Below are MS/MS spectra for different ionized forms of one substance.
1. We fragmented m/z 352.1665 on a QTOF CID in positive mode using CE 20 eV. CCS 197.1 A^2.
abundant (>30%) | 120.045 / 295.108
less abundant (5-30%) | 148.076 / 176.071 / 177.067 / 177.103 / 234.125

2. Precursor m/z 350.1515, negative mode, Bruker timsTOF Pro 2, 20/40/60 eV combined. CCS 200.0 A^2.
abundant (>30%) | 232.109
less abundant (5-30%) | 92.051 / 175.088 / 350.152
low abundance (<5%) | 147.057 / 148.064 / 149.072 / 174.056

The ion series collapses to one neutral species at 351.1592 from 352.1665 as [M+H]+; 351.1588 from 350.1515 as [M-H]-.
formula: C20H21N3O3
fragments: from the [M-H]- precursor, 232.109 C12H14N3O2-; 175.088 C10H11N2O-; 149.072 C8H9N2O-; 148.064 C8H8N2O-; 92.051 C6H6N-
smiles: O=C(Cc1ccccc1)NCC(=O)Nc1ccc(C(=O)NC2CC2)cc1
